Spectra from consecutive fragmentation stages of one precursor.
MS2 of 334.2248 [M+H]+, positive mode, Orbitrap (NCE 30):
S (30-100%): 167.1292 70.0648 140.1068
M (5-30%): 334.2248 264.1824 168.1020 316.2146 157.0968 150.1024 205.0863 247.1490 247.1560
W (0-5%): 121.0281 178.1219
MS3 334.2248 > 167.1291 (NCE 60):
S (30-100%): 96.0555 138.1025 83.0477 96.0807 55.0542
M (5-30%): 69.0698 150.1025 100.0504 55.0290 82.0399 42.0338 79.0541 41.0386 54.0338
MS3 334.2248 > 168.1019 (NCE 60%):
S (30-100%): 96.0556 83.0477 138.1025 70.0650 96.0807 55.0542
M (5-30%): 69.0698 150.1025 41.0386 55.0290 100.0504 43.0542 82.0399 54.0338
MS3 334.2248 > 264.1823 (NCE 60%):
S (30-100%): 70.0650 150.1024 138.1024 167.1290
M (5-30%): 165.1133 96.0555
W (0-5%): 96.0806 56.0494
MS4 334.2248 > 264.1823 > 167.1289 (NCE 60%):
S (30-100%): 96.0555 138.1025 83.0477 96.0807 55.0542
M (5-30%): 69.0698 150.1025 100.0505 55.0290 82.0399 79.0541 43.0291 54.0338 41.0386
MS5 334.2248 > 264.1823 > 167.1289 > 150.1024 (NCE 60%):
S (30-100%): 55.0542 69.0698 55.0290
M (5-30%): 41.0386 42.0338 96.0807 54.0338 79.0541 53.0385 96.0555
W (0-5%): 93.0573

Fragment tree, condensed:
C17H28N5O2+ -(C9H13NO2)-> C8H15N4+
C17H28N5O2+ -(C8H14N4)-> C9H14NO2+
C17H28N5O2+ -(C4H6O)-> C13H22N5O+ -(C5H7NO)-> C8H15N4+ -(H3N)-> C8H12N3+
formula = C17H27N5O2
smiles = CCCC(=O)N1CCCC1C(=O)NCc1nnc2n1CCCCC2
